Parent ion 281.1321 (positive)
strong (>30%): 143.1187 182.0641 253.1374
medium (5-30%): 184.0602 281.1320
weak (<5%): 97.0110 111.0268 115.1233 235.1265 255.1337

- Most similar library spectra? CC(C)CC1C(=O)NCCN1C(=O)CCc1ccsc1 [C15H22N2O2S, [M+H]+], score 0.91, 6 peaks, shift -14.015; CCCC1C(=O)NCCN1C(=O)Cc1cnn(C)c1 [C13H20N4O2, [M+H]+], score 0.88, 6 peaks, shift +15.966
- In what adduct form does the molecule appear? [M+H]+
- Possible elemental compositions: C14H20N2O2S (+1.0 ppm), C11H21FN2O3S (-3.1 ppm), C11H22Cl2N4 (+9.5 ppm); 25 CHNOPSFCl formulas within 10 ppm
- Predicted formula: C14H20N2O2S
- What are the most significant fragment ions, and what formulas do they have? 253.1374 C13H21N2OS+, 182.0641 C9H12NOS+, 143.1187 C7H15N2O+
- Neutral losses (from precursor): CO (carbon monoxide) to 253.1374
- Molecular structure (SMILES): CC(C)C1C(=O)NCCN1C(=O)CCc1ccsc1
- Instrument: Bruker timsTOF Pro 2
- Which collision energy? 20 eV
- Collision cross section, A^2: 164.0
